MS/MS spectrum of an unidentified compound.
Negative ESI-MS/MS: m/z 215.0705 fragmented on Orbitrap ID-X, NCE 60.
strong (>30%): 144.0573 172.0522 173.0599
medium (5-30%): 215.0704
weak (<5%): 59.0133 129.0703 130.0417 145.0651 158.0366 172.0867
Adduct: [M-H]-
Formula: C13H12O3
Groups: ketone; phenol; benzene ring
Smiles: c1(O)cccc2cc(C)c(C(C)=O)c(O)c12
Name: Nepodin
Reported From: Rumex japonicus, Stypandra glauca, Rumex nepalensis and others
